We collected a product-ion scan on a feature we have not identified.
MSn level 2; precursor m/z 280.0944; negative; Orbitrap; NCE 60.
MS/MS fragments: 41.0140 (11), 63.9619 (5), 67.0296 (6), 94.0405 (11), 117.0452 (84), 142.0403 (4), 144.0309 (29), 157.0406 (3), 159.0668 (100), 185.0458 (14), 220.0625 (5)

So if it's [M-H]-, the molecule itself is 280.0944 + 1.0073 = 281.1017 Da.
Candidates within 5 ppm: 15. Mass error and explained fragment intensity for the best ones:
C13H19N3S2 -1.3 ppm, 48%
C8H11F4N7 +1.7 ppm, 41%
C12H15N3O5 +1.8 ppm, 43%
C13H11N7O -3.0 ppm, 95%
The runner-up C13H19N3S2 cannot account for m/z 159.0668, which C13H11N7O explains as C8H7N4-.
Looks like C13H11N7O is the answer: fragments fit, -3.0 ppm, RDBE 12.
Peak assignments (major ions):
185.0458 C9H5N4O-, loss of C4H5N3
159.0668 C8H7N4-, loss of C5H3N3O
142.0403 C8H4N3-, loss of C5H6N4O
94.0405 C4H4N3-, loss of C9H6N4O
Explained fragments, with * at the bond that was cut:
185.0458 *C(=O)Nc1ccccc1-c1ncn[nH]1
159.0668 *Nc1ccccc1-c1ncn[nH]1
142.0403 *c1ccccc1-c1ncn[nH]1
94.0405 *c1nccnc1N
Formula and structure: C13H11N7O; Nc1nccnc1C(=O)Nc1ccccc1-c1ncn[nH]1
